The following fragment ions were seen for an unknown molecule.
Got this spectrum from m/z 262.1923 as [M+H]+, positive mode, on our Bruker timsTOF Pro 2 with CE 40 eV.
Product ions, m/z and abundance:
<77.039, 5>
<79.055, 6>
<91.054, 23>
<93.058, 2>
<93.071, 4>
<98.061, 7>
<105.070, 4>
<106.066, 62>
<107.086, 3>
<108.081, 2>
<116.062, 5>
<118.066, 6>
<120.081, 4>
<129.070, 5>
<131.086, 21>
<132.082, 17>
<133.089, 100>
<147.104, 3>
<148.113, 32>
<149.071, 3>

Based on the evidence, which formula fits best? C15H23N3O
Write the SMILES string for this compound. C=CCN(C)C(=O)NCc1cccc(NC(C)C)c1
